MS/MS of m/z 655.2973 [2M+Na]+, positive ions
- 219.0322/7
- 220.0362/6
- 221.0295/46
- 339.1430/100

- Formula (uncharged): C16H20N4O3
- Instrument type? Bruker timsTOF Pro 2
- Which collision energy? 60 eV
- Collision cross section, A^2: 245.3
